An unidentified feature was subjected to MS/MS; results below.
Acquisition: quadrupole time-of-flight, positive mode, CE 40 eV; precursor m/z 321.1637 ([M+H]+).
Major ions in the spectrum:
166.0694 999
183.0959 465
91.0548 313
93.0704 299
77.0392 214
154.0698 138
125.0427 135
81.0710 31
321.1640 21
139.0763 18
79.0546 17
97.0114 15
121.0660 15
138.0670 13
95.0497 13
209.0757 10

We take [M+H]+, so the intact neutral weighs 321.1637 - 1.0073 = 320.1564 Da.
formula_candidates=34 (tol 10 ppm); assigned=C17H24N2O2S; error=+1.8 ppm; rdbe=7
Peak-by-peak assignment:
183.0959 C9H15N2S+, loss of C8H10O2
166.0694 C9H12NS+, loss of C8H13NO2
154.0698 C8H12NS+, loss of C9H13NO2
125.0427 C7H9S+, loss of C10H16N2O2
93.0704 C7H9+, loss of C10H16N2O2S
91.0548 C7H7+, loss of C10H18N2O2S
77.0392 C6H5+, loss of C11H20N2O2S
Matched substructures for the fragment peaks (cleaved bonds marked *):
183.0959 *NCC1CCCc2sc(C)nc21
166.0694 *CC1CCCc2sc(C)nc21
154.0698 *C1CCCc2sc(C)nc21
Structure: Cc1nc2c(s1)CCCC2CNC(=O)C1CC12CCOCC2 (C17H24N2O2S).
